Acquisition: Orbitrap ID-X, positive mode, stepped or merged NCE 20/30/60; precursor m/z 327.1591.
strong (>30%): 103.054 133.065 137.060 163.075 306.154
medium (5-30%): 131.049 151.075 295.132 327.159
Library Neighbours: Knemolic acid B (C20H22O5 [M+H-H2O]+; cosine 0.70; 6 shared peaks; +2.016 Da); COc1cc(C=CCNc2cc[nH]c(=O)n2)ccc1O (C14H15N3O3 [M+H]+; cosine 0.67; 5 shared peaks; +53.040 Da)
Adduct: [M+H-2H2O]+
Neutral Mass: 362.1729
Formula: C20H26O6
Fragments: 163.075 C10H11O2+, 137.060 C8H9O2+, 133.065 C9H9O+
Class: Lignans, neolignans and related compounds > Dibenzylbutane lignans
Np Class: Shikimates and Phenylpropanoids / Lignans / Dibenzylbutane lignans
Name: Secoisolariciresinol
Smiles: COc1cc(CC(CO)C(CO)Cc2ccc(O)c(OC)c2)ccc1O
